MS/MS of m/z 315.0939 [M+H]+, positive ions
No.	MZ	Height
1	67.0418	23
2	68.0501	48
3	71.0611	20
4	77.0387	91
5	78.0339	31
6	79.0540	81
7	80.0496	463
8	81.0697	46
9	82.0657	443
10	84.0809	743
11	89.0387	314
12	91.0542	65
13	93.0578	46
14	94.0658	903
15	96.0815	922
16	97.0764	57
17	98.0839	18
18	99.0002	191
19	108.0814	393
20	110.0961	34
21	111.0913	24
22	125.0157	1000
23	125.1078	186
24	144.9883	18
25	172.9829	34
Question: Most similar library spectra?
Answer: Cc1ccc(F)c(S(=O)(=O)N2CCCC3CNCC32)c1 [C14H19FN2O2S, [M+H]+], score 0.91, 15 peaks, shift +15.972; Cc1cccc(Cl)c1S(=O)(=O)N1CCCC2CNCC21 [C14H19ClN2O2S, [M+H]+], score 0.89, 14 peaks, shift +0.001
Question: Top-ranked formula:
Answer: C14H19ClN2O2S
Question: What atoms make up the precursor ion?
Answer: C14H20ClN2O2S+
Question: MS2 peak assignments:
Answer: 125.0157 C7H6Cl+, 96.0815 C6H10N+, 94.0658 C6H8N+, 84.0809 C5H10N+, 80.0496 C5H6N+
Question: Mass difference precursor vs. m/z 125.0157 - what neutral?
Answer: C7H14N2O2S
Question: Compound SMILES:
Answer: N1CC2CCCN(S(=O)(=O)c3cccc(C)c3Cl)C2C1
Question: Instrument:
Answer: Bruker timsTOF Pro 2
Question: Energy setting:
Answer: 60 eV
Question: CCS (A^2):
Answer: 166.5
